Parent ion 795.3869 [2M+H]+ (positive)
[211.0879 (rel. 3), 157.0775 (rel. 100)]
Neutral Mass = 397.1903
Formula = C24H23N5O
Precursor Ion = C48H47N10O2+
Fragments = 157.0775 C10H9N2+
Smiles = CN(Cc1cnn(-c2ccccc2)c1)C(=O)c1cc(C2CC2)nn1-c1ccccc1
Name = 3-cyclopropyl-N-methyl-1-phenyl-N-[(1-phenyl-1H-pyrazol-4-yl)methyl]-1H-pyrazole-5-carboxamide
Instrument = Bruker timsTOF Pro 2
Collision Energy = 60 eV
Ccs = 276.6
